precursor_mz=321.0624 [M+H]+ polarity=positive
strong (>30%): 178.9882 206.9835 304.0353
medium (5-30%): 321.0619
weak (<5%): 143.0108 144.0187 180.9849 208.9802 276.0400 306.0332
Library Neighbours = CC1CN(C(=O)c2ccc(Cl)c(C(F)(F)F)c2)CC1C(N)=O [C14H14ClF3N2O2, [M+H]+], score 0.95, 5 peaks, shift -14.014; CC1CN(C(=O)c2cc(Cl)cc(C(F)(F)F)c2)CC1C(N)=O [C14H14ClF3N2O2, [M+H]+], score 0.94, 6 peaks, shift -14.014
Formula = C13H12ClF3N2O2
Precursor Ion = C13H13ClF3N2O2+
Fragments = 304.0353 C13H10ClF3NO2+, 206.9835 C8H3ClF3O+, 178.9882 C7H3ClF3+
Groups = amide, benzene ring, pyrrolidine, trifluoromethyl, aryl chloride
Smiles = NC(=O)C1CCN(C(=O)c2cc(Cl)cc(C(F)(F)F)c2)C1
Name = 1-[3-chloro-5-(trifluoromethyl)benzoyl]pyrrolidine-3-carboxamide
Instrument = Bruker timsTOF Pro 2
Collision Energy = stepped 20/40/60 eV
Ccs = 168.6
